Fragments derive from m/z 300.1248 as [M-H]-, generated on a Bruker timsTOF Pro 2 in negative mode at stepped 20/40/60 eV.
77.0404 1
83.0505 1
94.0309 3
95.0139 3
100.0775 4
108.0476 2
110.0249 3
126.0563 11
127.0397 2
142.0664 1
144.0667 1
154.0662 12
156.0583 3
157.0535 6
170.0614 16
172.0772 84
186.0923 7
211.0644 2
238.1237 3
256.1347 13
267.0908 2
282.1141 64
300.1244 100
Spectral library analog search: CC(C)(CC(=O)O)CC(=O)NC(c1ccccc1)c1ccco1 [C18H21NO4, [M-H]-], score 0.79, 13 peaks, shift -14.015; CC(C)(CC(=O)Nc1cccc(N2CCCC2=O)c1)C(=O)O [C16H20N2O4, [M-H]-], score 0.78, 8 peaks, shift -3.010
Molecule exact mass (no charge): 301.1314
Neutral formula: C17H19NO4
Major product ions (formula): 282.1141 C17H16NO3-, 172.0772 C11H10NO-, 170.0614 C11H8NO-
Substructures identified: carboxylic acid; amide; benzene ring; furan
2D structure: CC(C)(CC(=O)NC(c1ccccc1)c1ccco1)C(=O)O
So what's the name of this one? 3-{[(furan-2-yl)(phenyl)methyl]carbamoyl}-2,2-dimethylpropanoic acid
